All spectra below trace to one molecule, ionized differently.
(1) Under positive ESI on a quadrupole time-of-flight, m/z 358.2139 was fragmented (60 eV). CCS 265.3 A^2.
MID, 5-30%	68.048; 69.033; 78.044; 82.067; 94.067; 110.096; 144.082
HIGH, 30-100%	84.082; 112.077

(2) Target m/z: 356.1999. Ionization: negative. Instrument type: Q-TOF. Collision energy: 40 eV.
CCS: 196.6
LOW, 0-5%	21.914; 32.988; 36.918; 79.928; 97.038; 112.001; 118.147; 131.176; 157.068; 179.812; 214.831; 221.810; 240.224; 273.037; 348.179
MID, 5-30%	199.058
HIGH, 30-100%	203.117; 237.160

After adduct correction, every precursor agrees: 357.2066 from 358.2139 as [M+H]+; 357.2072 from 356.1999 as [M-H]-.
1. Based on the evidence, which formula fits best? C20H27N3O3
2. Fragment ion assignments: from the [M+H]+ precursor, 112.077 C6H10NO+; 94.067 C6H8N+; 84.082 C5H10N+; 69.033 C4H5O+; 68.048 C4H6N+
3. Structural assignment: c1cccc(NC(=O)C2CCN(C(=O)C(C)NC(=O)C3CCC3)CC2)c1
